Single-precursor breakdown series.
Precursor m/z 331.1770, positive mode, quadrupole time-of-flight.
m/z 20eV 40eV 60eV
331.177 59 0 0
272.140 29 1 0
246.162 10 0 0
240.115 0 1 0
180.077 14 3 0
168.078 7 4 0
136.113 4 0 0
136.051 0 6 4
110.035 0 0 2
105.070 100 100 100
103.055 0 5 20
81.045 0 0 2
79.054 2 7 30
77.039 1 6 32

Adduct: [M+H]+
Fragments: 180.077 C8H10N3O2+, 105.070 C8H9+, 103.055 C8H7+, 79.054 C6H7+, 77.039 C6H5+
Formula: C17H22N4O3
Smiles: COCCn1ccc(NC(=O)C(=O)N(C)Cc2cccc(C)c2)n1
